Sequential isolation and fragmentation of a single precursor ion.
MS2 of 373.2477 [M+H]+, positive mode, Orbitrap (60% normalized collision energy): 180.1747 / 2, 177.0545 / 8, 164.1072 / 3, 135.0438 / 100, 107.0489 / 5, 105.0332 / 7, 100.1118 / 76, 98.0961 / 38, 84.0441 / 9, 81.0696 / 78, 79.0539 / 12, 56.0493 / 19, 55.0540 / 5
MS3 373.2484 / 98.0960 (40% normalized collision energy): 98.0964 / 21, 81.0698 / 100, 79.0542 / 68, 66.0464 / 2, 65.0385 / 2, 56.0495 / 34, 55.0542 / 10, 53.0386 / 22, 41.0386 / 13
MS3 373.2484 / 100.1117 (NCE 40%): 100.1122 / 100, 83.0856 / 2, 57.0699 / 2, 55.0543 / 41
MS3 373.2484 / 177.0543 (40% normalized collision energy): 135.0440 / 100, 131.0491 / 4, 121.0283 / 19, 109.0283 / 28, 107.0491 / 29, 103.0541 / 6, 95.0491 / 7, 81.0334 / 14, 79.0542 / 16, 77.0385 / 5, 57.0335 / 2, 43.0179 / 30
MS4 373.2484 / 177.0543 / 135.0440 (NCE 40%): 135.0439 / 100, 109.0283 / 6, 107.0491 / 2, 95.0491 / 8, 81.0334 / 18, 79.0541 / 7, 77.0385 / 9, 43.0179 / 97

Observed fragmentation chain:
C22H33N2O3+, minus C16H21NO3 gives C6H12N+
C22H33N2O3+, minus C16H19NO3 gives C6H14N+
C22H33N2O3+, minus C12H24N2 gives C10H9O3+, minus C2H2O gives C8H7O2+
{"formula": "C22H32N2O3", "smiles": "C1(CC(=O)NC2CCC(N3CCC(C)CC3)CC2)COc2ccccc2O1"}
